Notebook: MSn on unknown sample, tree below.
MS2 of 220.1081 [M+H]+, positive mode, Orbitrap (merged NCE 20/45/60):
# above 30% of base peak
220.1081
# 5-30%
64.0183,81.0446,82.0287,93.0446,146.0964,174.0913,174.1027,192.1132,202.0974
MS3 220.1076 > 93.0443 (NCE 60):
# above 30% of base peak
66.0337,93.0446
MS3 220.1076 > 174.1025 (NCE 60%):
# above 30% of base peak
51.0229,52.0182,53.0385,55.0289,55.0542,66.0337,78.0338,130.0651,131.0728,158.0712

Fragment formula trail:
C11H14N3O2+ -(C6H9NO2)-> C5H5N2+
C11H14N3O2+ -(CH2O2)-> C10H12N3+
formula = C11H13N3O2
smiles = C(=O)(O)c1cnn(C)c1-n1c(C)ccc1C
